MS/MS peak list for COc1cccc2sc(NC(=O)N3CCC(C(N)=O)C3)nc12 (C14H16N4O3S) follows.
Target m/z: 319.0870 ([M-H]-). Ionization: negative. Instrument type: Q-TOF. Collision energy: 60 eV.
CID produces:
70.0299 (745, C3H4NO-), 107.9913 (32), 111.0563 (45, C5H7N2O-), 113.0724 (608, C5H9N2O-), 135.0031 (61, C6H3N2S-), 135.9868 (71), 138.0017 (39), 162.9970 (611, C7H3N2OS-), 164.0055 (508, C7H4N2OS-), 179.0287 (22, C8H7N2OS-), 190.9920 (999, C8H3N2O2S-)
